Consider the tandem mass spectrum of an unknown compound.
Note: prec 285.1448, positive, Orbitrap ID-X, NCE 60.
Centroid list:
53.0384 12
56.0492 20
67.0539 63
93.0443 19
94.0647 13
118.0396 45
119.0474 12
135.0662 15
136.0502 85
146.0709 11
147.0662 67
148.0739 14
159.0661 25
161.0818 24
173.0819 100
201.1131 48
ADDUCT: [M+H]+
FORMULA: C14H16N6O
GROUPS: aniline nitrogen, piperidine, pyrimidine
SMILES: Cc1noc(C2CCCN(c3ncnc4[nH]ccc34)C2)n1
